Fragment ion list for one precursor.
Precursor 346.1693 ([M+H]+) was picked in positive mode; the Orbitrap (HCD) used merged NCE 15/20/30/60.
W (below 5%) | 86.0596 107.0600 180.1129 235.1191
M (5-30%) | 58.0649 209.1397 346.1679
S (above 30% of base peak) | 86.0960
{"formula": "C17H23N5OS", "smiles": "CCC(Oc1ccccc1)c1nn2c(CN(CC)CC)nnc2s1"}
